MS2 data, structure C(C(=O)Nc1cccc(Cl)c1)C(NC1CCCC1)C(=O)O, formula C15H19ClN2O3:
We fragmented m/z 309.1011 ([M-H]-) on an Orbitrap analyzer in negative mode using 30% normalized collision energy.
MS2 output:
m_z 71.0133, intensity 5, id C3H3O2- | m_z 110.0969, intensity 10, id C7H12N- | m_z 126.0109, intensity 53, id C6H5ClN- | m_z 138.0917, intensity 7, id C8H12NO- | m_z 140.0709, intensity 12, id C7H10NO2- | m_z 180.0213, intensity 100, id C9H7ClNO- | m_z 182.0813, intensity 45, id C9H12NO3- | m_z 224.0110, intensity 88, id C10H7ClNO3- | m_z 249.0791, intensity 9, id C13H14ClN2O- | m_z 263.0945, intensity 3, id C14H16ClN2O- | m_z 265.1102, intensity 4, id C14H18ClN2O- | m_z 291.0898, intensity 5, id C15H16ClN2O2- | m_z 309.1001, intensity 24, id C15H18ClN2O3-
